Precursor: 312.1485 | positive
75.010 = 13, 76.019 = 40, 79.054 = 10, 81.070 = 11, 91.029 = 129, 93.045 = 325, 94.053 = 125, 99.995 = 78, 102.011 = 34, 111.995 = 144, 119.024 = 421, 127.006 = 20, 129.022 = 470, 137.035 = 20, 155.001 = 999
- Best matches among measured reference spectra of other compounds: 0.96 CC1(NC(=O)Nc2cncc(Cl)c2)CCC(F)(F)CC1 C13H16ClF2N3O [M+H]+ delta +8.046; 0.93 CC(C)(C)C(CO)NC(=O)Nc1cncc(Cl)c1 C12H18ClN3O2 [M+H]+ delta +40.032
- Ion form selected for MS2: [M+H]+
- Molecule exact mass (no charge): 311.1401
- Formulas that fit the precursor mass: C12H23ClFN3O3 (+0.1 ppm), C11H15F2N9 (-2.0 ppm), C12H25NO6S (+3.1 ppm), C15H22ClN3O2 (+3.8 ppm), C8H19ClFN9O (+8.7 ppm); 28 CHNOPSFCl formulas within 10 ppm
- Which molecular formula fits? C15H22ClN3O2
- Which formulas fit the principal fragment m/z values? 155.001 C6H4ClN2O+; 129.022 C5H6ClN2+; 119.024 C6H3N2O+; 111.995 C5H3ClN+; 94.053 C5H6N2+; 93.045 C5H5N2+; 91.029 C5H3N2+; 76.019 C5H2N+
- Structure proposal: COC1CCC(CCNC(=O)Nc2cncc(Cl)c2)CC1
- MS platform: Bruker timsTOF Pro 2
- Energy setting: 60 eV
- CCS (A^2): 187.4
